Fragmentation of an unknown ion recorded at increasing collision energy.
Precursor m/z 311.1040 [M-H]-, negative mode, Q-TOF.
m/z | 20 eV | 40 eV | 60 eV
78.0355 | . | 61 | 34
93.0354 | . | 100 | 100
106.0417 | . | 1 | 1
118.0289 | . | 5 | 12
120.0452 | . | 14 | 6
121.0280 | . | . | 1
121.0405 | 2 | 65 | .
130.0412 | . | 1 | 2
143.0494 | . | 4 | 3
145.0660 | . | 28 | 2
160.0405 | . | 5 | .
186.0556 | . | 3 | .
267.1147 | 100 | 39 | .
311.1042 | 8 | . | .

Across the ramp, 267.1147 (C16H15N2O2-) is the base peak at the low end and 93.0354 (C6H5O-) at the high end.
Label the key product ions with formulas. 267.1147 C16H15N2O2-; 145.0660 C10H9O-; 121.0405 C6H5N2O-; 120.0452 C7H6NO-; 118.0289 C7H4NO-; 93.0354 C6H5O-; 78.0355 C5H4N-
Q: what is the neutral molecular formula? C17H16N2O4
Tentative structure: O=C(NC1CCCOc2ccccc21)c1ccc(C(=O)O)nc1
What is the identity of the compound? 5-[(2,3,4,5-tetrahydro-1-benzoxepin-5-yl)carbamoyl]pyridine-2-carboxylic acid
